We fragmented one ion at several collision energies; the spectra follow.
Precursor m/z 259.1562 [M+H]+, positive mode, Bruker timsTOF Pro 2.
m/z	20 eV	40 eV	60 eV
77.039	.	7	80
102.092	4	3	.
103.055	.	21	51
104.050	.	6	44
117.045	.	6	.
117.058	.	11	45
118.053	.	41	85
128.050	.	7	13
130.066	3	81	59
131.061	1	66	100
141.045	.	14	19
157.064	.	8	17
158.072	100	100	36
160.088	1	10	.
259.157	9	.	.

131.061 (C8H7N2+) becomes the base peak at high energy, while 158.072 (C9H8N3+) holds that role at low energy.
Question: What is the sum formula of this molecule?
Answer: C14H18N4O
Question: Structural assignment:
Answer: c1cncc(-c2n[nH]cc2CNCC2CCOC2)c1
